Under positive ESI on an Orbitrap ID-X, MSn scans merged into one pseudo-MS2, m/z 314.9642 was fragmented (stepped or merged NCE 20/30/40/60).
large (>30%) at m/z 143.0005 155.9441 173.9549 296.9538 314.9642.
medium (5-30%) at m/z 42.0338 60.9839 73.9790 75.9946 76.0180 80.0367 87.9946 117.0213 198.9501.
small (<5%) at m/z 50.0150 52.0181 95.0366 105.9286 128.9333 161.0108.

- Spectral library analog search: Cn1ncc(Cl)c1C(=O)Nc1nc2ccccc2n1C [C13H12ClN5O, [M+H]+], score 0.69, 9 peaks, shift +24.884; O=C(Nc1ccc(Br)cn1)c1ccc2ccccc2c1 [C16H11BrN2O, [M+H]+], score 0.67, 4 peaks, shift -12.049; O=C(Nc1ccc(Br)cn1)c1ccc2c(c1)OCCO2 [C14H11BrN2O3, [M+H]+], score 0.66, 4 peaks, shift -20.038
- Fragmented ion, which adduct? [M+H]+
- Determine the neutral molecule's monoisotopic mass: 313.9570
- Provide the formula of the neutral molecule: C10H8BrClN4O
- Major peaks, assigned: 296.9538 C10H7BrClN4+, 198.9501 C6H4BrN2O+, 155.9441 C5H3BrN+, 143.0005 C5H4ClN2O+, 117.0213 C4H6ClN2+, 80.0367 C4H4N2+, 76.0180 C5H2N+
- Determine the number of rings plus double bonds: 8
- What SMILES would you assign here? Cn1ncc(Cl)c1C(=O)Nc1ccc(Br)cn1
